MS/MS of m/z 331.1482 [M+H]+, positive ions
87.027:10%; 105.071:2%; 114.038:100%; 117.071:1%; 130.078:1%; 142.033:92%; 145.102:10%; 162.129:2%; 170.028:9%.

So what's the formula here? C18H22N2O2S. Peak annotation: 170.028 C7H8NO2S+; 145.102 C11H13+; 142.033 C6H8NOS+; 114.038 C5H8NS+. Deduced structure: C1CC(c2ccccc2C)N(C(=O)Cn2c(C)c(C)sc2=O)C1. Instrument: Bruker timsTOF Pro 2. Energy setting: 40 eV. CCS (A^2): 173.4.
